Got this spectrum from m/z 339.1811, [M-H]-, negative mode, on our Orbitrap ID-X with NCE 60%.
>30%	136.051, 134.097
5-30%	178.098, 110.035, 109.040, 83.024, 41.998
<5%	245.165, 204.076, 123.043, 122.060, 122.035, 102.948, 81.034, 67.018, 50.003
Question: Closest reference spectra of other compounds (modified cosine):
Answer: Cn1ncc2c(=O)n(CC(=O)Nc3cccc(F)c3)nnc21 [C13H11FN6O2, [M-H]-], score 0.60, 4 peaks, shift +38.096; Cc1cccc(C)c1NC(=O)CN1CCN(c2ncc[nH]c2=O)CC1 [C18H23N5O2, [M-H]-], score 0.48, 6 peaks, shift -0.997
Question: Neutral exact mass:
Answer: 340.1899
Question: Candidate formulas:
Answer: C11H28N6O4S (-2.6 ppm), C19H29FO2S (+3.4 ppm), C11H25FN6O5 (+3.9 ppm), C19H24N4O2 (-4.6 ppm); 20 CHNOPSFCl formulas within 5 ppm
Question: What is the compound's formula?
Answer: C19H24N4O2
Question: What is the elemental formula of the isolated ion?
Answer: C19H23N4O2-
Question: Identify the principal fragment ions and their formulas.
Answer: 136.051 C6H6N3O-, 134.097 C9H12N-, 110.035 C4H4N3O-, 109.040 C5H5N2O-, 41.998 CNO-
Question: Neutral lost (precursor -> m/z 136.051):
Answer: C13H17NO
Question: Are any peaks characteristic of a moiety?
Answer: 41.998 = cyanate
Question: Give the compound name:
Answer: 1-(6-OXO-1,6-DIHYDROPYRIDAZIN-4-YL)-N-[3-(PROPAN-2-YL)PHENYL]PIPERIDINE-3-CARBOXAMIDE
Question: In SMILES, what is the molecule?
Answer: CC(C)c1cccc(NC(=O)C2CCCN(c3cn[nH]c(=O)c3)C2)c1
